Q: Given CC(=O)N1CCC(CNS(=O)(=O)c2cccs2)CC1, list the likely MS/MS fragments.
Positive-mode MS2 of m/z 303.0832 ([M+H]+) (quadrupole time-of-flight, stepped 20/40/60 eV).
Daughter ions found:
ABUNDANT:
98.0969 [C6H12N+] 261.0728 [C10H17N2O2S2+] 303.0834 [C12H19N2O3S2+]
LESS ABUNDANT:
98.9903 146.9571 [C4H3O2S2+] 219.0803 [C8H15N2O3S+]
LOW ABUNDANCE:
82.9954 [C4H3S+] 96.0813 [C6H10N+] 177.0691 [C6H13N2O2S+]
Collision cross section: 163.5
